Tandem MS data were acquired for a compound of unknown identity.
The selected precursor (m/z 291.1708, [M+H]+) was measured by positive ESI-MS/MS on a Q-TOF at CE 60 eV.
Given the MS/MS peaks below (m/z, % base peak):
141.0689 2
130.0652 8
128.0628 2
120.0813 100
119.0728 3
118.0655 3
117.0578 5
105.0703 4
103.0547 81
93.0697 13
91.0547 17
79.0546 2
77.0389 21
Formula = C16H22N2O3
Smiles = CC(OCC1CC1)C(=O)NC(Cc1ccccc1)C(N)=O
